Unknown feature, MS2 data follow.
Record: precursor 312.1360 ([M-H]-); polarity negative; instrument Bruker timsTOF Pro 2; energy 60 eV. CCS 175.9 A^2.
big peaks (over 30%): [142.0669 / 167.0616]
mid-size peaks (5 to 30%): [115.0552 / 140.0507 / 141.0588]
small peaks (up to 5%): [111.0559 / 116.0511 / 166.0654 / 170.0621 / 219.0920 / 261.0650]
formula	C17H19N3O3
smiles	C(=O)(c1ccc(-c2ccccc2)[nH]1)N1CC(OC)CC1C(N)=O
